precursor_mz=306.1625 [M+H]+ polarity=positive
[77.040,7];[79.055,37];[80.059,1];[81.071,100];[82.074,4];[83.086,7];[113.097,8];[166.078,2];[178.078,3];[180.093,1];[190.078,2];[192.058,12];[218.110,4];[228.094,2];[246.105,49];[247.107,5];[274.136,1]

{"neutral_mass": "305.1540", "formula": "C16H20FN3O2", "precursor_ion": "C16H21FN3O2+", "groups": "amide, methoxy, benzene ring, imidazole, aryl fluoride", "smiles": "COCCC1(C(=O)Nc2nc3cc(F)ccc3n2C)CCC1", "instrument": "Bruker timsTOF Pro 2", "collision_energy": "40 eV"}
